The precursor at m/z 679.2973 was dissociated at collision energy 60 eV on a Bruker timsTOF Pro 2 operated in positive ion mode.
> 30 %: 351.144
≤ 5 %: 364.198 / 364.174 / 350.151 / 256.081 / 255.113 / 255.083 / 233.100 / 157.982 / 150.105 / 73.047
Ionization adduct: [2M+Na]+. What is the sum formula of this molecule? C17H20N4O3. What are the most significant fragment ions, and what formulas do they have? 351.144 C17H20N4NaO3+. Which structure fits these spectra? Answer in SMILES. Cc1nnc(C23CCCC2CN(C(=O)c2conc2C2CC2)C3)o1.
